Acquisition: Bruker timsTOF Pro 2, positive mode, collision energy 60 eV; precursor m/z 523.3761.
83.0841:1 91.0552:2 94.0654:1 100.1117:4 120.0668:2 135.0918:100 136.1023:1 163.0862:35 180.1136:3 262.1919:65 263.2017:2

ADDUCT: [2M+H]+
FORMULA: C15H23N3O
FRAGMENTS: 262.1919 C15H24N3O+; 163.0862 C9H11N2O+; 135.0918 C8H11N2+
SMILES: Cc1n[nH]c2c1CC(C(=O)NCC1CCCC1)CC2
